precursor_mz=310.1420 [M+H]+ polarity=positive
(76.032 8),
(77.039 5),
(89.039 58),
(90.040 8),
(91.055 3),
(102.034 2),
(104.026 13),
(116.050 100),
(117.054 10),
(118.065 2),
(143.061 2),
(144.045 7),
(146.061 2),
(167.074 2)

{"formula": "C15H15N7O", "fragments": "144.045 C9H6NO+, 116.050 C8H6N+, 104.026 C5H2N3+, 89.039 C7H5+, 76.032 C6H4+", "diagnostic_ions": "77.039 = phenyl", "smiles": "n1ccn(-c2ccccc2C(=O)N2CCC(n3cncn3)C2)n1", "instrument": "Bruker timsTOF Pro 2", "collision_energy": "60 eV", "ccs": "161.1"}
